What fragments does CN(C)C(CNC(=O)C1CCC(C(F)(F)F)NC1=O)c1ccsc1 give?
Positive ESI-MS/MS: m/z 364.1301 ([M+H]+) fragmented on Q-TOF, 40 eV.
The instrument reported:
(93.0579 0.04)  (97.0113 0.05)  (99.0270 0.06)  (103.0361 0.04)  (109.0113 0.16)  (123.0423 0.07)  (126.0377 1.00)  (130.0468 0.10)  (136.0222 0.07)  (150.0530 0.08)  (152.0170 0.10)  (166.0480 0.14)  (175.0454 0.04)  (194.0430 0.18)  (273.0679 0.07)  (301.0624 0.38)
